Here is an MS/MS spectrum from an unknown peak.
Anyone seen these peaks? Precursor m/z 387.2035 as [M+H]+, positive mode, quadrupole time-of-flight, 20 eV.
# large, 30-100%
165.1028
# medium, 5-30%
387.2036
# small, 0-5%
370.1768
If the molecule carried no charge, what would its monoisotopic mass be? 386.1954. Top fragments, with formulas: 370.1768 C20H24N3O4+; 165.1028 C9H13N2O+. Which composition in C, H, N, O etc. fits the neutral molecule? C20H26N4O4. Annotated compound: 3-[N-(2-methoxyphenyl)-2-[2-(3-methyl-1,2-oxazol-5-yl)pyrrolidin-1-yl]acetamido]propanamide. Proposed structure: COc1ccccc1N(CCC(N)=O)C(=O)CN1CCCC1c1cc(C)no1.
